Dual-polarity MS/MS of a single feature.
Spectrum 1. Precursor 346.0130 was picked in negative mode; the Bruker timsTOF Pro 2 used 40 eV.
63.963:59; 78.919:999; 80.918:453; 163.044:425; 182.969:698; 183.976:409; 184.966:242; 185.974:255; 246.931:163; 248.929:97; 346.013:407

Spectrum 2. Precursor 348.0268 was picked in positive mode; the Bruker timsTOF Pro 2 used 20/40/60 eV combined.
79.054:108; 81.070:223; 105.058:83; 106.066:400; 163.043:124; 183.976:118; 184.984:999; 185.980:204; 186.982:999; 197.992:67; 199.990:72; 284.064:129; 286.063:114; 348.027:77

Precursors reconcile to 347.0203 from 346.0130 as [M-H]-, 347.0195 from 348.0268 as [M+H]+.
FORMULA	C13H18BrNO3S
FRAGMENTS	from the [M-H]- precursor, 246.931 C7H6BrNO2S-, 183.976 C7H7BrN-, 163.044 C6H11O3S-, 78.919 Br-, 63.963 O2S-
SMILES	Cc1cc(Br)ccc1NS(=O)(=O)CC1CCCCO1
